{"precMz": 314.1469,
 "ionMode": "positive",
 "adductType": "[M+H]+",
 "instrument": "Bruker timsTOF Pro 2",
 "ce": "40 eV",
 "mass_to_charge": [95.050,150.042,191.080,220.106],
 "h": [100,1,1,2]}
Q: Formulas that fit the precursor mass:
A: C13H15N9O (-1.1 ppm), C12H25ClFN3OS (+1.7 ppm), C15H18F3N3O (-1.8 ppm), C11H24ClN3O5 (-2.6 ppm), C12H19N5O5 (+3.2 ppm); 34 CHNOPSFCl formulas within 10 ppm
Q: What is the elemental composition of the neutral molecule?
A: C15H18F3N3O
Q: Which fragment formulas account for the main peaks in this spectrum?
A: 95.050 C6H7O+
Q: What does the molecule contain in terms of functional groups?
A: secondary amine, furan, imidazole, trifluoromethyl
Q: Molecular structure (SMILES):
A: Cc1ccc(CNCC2CCc3nc(C(F)(F)F)cn3C2)o1
